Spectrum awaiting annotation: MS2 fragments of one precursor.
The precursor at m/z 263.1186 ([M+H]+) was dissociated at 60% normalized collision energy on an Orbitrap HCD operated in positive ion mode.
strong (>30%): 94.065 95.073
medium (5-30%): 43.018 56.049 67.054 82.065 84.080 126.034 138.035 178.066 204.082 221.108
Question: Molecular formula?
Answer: C14H15FN2O2
Question: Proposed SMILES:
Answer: CC(=O)N1CCC(c2noc3ccc(F)cc23)CC1
